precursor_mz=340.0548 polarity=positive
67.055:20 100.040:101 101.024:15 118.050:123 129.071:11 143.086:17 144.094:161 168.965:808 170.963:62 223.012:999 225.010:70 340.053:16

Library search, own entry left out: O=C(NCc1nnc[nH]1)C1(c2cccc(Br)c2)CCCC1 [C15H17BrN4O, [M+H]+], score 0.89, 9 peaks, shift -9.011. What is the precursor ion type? [M+H]+. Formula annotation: C15H18BrNO3. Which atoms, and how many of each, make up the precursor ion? C15H19BrNO3+. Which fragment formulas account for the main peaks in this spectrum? 223.012 C11H12Br+, 168.965 C7H6Br+, 144.094 C11H12+, 118.050 C4H8NO3+, 100.040 C4H6NO2+. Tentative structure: CC(C(=O)O)C(=O)NC(c1ccc(Br)cc1)C1CCC1. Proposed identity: 2-{[(4-bromophenyl)(cyclobutyl)methyl]carbamoyl}-2-methylacetic acid. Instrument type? Bruker timsTOF Pro 2. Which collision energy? 20 eV. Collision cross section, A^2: 245.6.
